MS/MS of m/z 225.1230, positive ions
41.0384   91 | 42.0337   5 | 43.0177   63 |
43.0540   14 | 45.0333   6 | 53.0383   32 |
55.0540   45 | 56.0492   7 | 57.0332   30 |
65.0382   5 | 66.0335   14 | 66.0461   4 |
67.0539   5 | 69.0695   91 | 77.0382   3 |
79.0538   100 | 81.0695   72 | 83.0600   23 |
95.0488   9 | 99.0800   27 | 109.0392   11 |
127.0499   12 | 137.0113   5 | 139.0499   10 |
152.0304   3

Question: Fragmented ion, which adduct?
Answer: [M+H]+
Question: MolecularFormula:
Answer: C11H16N2O3
Question: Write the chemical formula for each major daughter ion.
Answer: 81.0695 C6H9+; 79.0538 C6H7+; 69.0695 C5H9+; 57.0332 C3H5O+; 55.0540 C4H7+; 53.0383 C4H5+; 43.0177 C2H3O+; 41.0384 C3H5+
Question: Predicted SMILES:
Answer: Cc1c(C(=O)O)cnn1CC1CCOCC1
Question: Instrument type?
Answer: Orbitrap ID-X
Question: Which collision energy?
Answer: NCE 60
